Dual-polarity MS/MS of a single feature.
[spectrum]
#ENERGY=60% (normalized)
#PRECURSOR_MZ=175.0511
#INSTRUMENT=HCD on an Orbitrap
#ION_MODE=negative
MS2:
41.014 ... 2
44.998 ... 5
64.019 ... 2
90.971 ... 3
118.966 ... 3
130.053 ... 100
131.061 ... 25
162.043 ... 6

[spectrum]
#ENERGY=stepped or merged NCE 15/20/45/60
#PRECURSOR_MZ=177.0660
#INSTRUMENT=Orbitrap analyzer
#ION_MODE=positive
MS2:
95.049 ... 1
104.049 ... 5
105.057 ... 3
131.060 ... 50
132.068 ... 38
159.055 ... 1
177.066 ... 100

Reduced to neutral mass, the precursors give 176.0584 from 175.0511 as [M-H]-, 176.0587 from 177.0660 as [M+H]+.
- Candidate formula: C9H8N2O2
- Assigned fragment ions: from the [M-H]- precursor, 131.061 C8H7N2-, 130.053 C8H6N2-, 44.998 CHO2-
- Enter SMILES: O=C(O)Cc1ccc2nc[nH]c2c1
